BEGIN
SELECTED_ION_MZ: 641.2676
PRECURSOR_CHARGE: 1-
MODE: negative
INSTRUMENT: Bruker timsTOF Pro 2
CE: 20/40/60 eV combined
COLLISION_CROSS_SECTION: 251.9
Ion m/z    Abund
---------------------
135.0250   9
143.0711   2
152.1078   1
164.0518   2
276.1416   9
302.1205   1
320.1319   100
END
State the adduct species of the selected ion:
[2M-H]-
Exact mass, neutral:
321.1376
Which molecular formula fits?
C17H20FNO4
Best-matching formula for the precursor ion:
C34H39F2N2O8-
Assigned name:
3-{[(5-fluoro-1-benzofuran-2-yl)methyl]amino}-2-(oxan-4-yl)propanoic acid
Any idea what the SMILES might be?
OC(=O)C(CNCc1cc2cc(F)ccc2o1)C1CCOCC1
